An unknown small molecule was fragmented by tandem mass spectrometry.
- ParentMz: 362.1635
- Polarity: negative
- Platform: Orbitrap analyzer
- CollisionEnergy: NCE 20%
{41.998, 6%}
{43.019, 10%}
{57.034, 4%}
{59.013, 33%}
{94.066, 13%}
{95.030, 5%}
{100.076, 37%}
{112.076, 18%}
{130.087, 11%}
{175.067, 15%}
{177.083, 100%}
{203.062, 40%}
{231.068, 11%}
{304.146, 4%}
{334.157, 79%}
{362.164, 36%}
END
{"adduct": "[M-H]-", "formula": "C17H22FN5O3", "smiles": "Cc1c(NC(=O)N2CC(C)OC(CO)C2)nnn1Cc1cccc(F)c1"}
